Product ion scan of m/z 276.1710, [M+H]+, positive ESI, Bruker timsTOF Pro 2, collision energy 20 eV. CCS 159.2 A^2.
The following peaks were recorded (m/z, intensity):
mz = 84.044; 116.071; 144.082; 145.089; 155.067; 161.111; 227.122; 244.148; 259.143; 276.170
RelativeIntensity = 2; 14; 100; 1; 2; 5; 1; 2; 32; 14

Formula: C15H21N3O2
Smiles: c12ccccc1[nH]cc2CCNC(=O)CC(CN)OC
